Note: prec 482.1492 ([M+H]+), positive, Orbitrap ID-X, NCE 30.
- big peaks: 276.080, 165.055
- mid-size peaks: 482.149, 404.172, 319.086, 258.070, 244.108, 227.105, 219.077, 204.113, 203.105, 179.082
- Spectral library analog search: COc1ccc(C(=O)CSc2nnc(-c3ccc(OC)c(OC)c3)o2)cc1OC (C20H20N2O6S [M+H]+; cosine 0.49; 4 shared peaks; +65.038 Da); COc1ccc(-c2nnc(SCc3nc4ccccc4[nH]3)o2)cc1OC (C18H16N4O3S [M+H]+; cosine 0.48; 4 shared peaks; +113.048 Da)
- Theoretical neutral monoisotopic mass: 481.1420
- Molecular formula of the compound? C23H23N5O5S
- Structural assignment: c1(-n2c(=O)c(NC(=O)CSc3nnc(-c4ccc(OC)c(OC)c4)o3)c(C)n2C)ccccc1
